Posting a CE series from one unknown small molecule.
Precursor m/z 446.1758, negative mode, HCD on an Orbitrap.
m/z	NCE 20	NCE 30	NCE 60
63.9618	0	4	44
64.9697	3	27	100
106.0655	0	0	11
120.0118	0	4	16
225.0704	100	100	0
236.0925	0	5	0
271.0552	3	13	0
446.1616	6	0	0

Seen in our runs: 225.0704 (C10H13N2O2S-) tops the low-energy scan, 64.9697 (HO2S-) tops the high-energy scan.
1. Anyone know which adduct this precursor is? [M-H]-
2. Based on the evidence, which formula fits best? C22H29N3O5S
3. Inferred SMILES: COc1ccc(CC(=O)NCCS(=O)(=O)N2CCN(c3ccccc3)CC2)cc1OC
